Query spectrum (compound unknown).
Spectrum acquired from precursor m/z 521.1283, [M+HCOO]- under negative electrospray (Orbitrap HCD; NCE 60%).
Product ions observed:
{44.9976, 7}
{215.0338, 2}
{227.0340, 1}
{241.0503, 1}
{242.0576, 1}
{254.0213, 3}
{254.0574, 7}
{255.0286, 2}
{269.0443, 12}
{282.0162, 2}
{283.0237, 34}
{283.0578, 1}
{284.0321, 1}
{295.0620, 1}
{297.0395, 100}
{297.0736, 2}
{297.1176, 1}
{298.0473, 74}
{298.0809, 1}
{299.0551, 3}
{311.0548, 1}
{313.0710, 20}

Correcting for [M+HCOO]-, the parent compound comes out at 521.1283 - 44.9982 = 476.1301 Da.
For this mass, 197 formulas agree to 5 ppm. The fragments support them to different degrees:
C25H24ClF3N2S 0.0 ppm, 97%
C20H24N6O4S2 +0.1 ppm, 96%
C17H20ClF3N8O3 +0.4 ppm, 97%
C20H16N10O5 -0.9 ppm, 97%
C23H24O11 -3.7 ppm, 96%
Candidate C23H24O11 preferred (-3.7 ppm, RDBE 12); candidates such as C20H16N10O5 achieve the same coverage only with more heteroatom kinds.
Product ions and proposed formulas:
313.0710 C17H13O6-, loss of C7H12O7
298.0473 C16H10O6-, loss of C8H15O7
297.0395 C16H9O6-, loss of C8H16O7
269.0443 C15H9O5-, loss of C9H16O8
44.9976 CHO2-, loss of C23H24O11
Structural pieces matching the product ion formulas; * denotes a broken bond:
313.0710 *Oc1cc2oc(-c3ccc(OC)cc3)cc(=O)c2c(O)c1OC
Structure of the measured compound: linaroside, C23H24O11, COc1ccc(-c2cc(=O)c3c(O)c(OC)c(OC4OC(CO)C(O)C(O)C4O)cc3o2)cc1.
